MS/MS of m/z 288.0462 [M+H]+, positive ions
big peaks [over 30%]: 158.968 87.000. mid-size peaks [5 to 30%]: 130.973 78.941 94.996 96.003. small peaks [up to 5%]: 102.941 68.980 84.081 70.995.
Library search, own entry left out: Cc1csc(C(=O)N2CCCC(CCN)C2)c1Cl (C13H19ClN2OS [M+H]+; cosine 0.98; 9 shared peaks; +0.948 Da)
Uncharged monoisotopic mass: 287.0383
Possible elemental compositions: C15H7F2NO3 (-1.7 ppm), C12H14ClNO3S (+2.2 ppm), C8H13ClF2N3O2P (-4.4 ppm); 47 CHNOPSFCl formulas within 10 ppm
Formula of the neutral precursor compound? C12H14ClNO3S
Main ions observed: 158.968 C6H4ClOS+; 130.973 C5H4ClS+; 94.996 C5H3S+
What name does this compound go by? 2-[1-(3-chloro-4-methylthiophen-2-yl)-N-cyclopropylformamido]propanoic acid
Enter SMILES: Cc1csc(C(=O)N(C2CC2)C(C)C(=O)O)c1Cl
MS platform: Bruker timsTOF Pro 2
Collision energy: 60 eV
CCS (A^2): 155.5
